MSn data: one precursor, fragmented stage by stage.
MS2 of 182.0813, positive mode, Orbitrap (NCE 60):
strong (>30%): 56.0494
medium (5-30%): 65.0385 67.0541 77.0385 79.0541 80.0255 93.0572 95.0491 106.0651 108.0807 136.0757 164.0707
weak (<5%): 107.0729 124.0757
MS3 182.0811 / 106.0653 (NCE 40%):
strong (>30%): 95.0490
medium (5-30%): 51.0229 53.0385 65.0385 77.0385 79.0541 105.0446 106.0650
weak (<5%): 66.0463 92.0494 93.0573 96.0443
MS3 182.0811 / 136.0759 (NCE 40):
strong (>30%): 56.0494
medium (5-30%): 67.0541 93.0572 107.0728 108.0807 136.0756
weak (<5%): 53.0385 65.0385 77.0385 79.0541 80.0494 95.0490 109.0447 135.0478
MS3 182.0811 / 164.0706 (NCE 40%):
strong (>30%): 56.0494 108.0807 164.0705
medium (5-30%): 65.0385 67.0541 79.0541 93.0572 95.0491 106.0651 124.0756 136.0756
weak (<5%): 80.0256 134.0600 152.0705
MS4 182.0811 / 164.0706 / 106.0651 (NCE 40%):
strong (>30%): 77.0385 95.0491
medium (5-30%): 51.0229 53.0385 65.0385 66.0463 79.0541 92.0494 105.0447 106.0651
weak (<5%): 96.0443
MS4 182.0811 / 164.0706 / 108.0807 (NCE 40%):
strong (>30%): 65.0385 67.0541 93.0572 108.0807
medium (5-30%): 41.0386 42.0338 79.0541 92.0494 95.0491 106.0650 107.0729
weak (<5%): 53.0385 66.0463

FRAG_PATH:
C9H12NO3+, minus C2H4O3 gives C7H8N+
C9H12NO3+, minus CH2O2 gives C8H10NO+
C9H12NO3+, minus H2O gives C9H10NO2+, minus C2H2O2 gives C7H8N+
C9H12NO3+, minus H2O gives C9H10NO2+, minus C2O2 gives C7H10N+
{"adduct": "[M+H]+", "formula": "C9H11NO3", "smiles": "Cn1c(C)cc(C)c(C(=O)O)c1=O"}
